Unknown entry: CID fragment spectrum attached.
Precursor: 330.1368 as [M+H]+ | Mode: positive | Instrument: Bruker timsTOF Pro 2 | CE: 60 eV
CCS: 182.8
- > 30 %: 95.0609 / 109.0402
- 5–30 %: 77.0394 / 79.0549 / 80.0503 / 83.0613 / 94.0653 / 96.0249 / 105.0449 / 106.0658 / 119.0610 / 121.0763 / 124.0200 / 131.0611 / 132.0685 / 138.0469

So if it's [M+H]+, the molecule itself is 330.1368 - 1.0073 = 329.1295 Da.
Formula: C16H16FN5O2, +2.2 ppm, RDBE 11 (one of 45 candidates at 10 ppm).
Interpretation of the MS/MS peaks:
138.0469 C6H5FN3+, loss of C10H12N2O2
121.0763 C7H9N2+, loss of C9H8FN3O2
105.0449 C6H5N2+, loss of C10H12FN3O2
96.0249 C5H3FN+, loss of C11H14N4O2
95.0609 C5H7N2+, loss of C11H10FN3O2
83.0613 C4H7N2+, loss of C12H10FN3O2
Fragmentation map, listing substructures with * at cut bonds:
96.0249 *c1ccncc1F
95.0609 *C(*)c1cnn(C)c1
83.0613 *c1cnn(C)c1
Note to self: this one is Cn1cc(C2OCCCC2c2nnc(-c3ccncc3F)o2)cn1, C16H16FN5O2.
